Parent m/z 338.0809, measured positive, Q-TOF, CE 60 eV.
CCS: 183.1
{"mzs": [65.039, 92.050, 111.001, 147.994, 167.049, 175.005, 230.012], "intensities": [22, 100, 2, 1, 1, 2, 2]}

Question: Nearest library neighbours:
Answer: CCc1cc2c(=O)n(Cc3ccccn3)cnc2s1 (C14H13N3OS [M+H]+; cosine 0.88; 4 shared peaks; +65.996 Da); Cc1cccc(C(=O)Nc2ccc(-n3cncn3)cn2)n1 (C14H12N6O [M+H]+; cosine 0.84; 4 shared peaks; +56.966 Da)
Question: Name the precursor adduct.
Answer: [M+H]+
Question: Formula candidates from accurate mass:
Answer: C13H21FNO2PS2 (+0.3 ppm), C17H12ClN5O (+1.7 ppm), C9H15F4N3O4S (+5.0 ppm), C9H21FNO7PS (-7.2 ppm), C12H9F6N5 (-7.7 ppm); 92 CHNOPSFCl formulas within 10 ppm
Question: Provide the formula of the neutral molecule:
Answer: C17H12ClN5O
Question: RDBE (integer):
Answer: 14
Question: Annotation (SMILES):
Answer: O=c1c2cnn(-c3cccc(Cl)c3)c2ncn1Cc1ccccn1
